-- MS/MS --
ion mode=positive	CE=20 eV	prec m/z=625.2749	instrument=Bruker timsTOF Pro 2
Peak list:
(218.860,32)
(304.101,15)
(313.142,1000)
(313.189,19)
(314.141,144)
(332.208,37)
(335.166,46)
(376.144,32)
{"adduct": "[2M+H]+", "formula": "C15H16N6O2", "fragments": "313.142 C15H17N6O2+"}
